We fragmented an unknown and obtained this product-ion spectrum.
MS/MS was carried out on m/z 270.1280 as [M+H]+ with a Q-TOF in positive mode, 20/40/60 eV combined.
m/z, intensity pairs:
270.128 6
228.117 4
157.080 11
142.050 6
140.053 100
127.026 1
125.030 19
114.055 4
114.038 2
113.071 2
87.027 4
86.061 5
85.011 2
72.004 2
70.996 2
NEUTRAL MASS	269.1198
PRECURSOR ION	C12H20N3O2S+
FRAGMENTS	228.117 C10H18N3OS+, 157.080 C7H13N2S+, 140.053 C7H10NS+, 125.030 C6H7NS+, 86.061 C4H8NO+
NEUTRAL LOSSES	C2H2O (ketene) to 228.117
FORMULA	C12H19N3O2S
RDBE	5
GROUPS	amide; thiazole
SMILES	CCc1csc(C(C)NC(=O)C(C)NC(C)=O)n1
